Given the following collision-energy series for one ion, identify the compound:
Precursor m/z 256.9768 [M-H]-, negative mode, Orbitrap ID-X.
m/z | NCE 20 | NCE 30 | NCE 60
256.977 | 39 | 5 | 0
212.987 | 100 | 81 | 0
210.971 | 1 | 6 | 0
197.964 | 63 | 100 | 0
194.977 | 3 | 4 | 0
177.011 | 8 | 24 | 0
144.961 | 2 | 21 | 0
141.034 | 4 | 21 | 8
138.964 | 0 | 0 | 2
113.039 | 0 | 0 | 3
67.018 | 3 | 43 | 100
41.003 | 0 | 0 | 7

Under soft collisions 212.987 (C10H7Cl2O-) leads; under hard collisions 67.018 (C4H3O-) leads.
What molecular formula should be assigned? C11H8Cl2O3
Annotation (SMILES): O=C(O)C1CC1C(=O)c1ccc(Cl)c(Cl)c1
